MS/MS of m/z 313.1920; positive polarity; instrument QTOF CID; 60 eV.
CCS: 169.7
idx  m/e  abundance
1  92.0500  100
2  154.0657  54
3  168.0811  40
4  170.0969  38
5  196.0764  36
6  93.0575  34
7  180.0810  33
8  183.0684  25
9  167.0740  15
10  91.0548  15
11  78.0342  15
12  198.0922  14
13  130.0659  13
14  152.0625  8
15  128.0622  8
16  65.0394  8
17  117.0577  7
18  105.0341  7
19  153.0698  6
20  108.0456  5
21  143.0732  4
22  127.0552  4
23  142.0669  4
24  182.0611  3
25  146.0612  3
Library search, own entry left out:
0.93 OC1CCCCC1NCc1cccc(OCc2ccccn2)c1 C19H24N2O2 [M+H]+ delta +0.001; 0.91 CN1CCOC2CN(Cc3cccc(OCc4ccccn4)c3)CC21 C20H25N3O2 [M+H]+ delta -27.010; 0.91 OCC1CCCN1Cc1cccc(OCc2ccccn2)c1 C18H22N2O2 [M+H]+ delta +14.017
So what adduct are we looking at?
[M+H]+
Which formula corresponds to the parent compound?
C19H24N2O2
Precursor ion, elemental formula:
C19H25N2O2+
Note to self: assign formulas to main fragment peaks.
168.0811 C12H10N+; 154.0657 C11H8N+; 92.0500 C6H6N+
What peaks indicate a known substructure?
91.0548 = benzyl/tropylium
Top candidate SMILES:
CC1(C)CC(NCc2cccc(OCc3ccccn3)c2)CO1
